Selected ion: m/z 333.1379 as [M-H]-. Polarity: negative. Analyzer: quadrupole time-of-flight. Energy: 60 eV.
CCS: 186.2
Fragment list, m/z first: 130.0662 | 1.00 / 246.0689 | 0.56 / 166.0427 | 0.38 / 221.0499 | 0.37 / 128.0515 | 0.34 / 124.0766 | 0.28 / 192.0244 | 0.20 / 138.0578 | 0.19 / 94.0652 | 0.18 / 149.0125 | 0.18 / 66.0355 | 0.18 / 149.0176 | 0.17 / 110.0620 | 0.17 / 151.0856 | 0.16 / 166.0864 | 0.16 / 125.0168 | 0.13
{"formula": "C18H23ClN2O2", "smiles": "CC(=O)NC(CC1CCC1)C(=O)NC1CC1c1cccc(Cl)c1"}
